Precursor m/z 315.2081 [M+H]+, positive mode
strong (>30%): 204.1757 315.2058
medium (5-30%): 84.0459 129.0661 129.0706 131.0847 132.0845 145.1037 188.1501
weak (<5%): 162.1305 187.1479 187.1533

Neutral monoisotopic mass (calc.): 314.1994
Suggest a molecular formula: C19H26N2O2
Main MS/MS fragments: 204.1757 C14H22N+, 187.1479 C14H19+, 131.0847 C10H11+, 129.0706 C10H9+, 129.0661 C5H9N2O2+, 84.0459 C4H6NO+
In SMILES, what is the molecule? CC(C)Cc1ccc(C(NC(=O)C2CCC(=O)N2)C2CC2)cc1
Instrument: Bruker timsTOF Pro 2
Which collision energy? 20 eV
CCS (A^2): 187.9
